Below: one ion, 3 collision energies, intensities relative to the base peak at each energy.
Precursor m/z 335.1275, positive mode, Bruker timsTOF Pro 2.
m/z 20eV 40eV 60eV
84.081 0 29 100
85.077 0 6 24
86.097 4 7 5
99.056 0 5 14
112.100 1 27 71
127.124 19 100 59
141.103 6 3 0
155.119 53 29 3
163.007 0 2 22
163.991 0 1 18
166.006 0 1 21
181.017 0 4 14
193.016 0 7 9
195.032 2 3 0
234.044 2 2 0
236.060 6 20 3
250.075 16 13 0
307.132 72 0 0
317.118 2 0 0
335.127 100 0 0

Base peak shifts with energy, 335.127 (C16H20ClN4O2+) first, then 84.081 (C5H10N+) at the top of the ramp.
Q: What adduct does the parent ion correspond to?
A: [M+H]+
Q: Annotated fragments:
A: 307.132 C15H20ClN4O+; 250.075 C12H13ClN3O+; 236.060 C11H11ClN3O+; 181.017 C8H6ClN2O+; 163.991 C8H3ClNO+; 163.007 C8H4ClN2+; 155.119 C8H15N2O+; 127.124 C7H15N2+
Q: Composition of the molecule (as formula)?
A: C16H19ClN4O2
Q: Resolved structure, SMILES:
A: CC(C)N1CCN(Cc2nc3ccc(Cl)cc3c(=O)[nH]2)CC1=O
